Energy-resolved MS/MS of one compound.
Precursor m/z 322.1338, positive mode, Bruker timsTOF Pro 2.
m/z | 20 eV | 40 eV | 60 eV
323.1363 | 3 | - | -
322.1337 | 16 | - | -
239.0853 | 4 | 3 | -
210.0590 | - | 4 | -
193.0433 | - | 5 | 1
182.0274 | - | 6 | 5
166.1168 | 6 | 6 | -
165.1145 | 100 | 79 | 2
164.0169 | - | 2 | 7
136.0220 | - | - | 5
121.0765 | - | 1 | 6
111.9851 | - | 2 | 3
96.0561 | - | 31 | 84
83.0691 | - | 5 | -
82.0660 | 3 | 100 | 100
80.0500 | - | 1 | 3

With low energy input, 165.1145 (C8H13N4+) is the prominent product ion; with high energy input, 82.0660 (C5H8N+) is.
By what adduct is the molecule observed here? [M+H]+. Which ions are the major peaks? 165.1145 C8H13N4+; 96.0561 C4H6N3+; 82.0660 C5H8N+. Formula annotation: C14H19N5O2S. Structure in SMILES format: CCOC(=O)c1csc(C2CCCN2Cc2ncnn2C)n1. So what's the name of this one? ethyl 2-{1-[(1-methyl-1H-1,2,4-triazol-5-yl)methyl]pyrrolidin-2-yl}-1,3-thiazole-4-carboxylate.
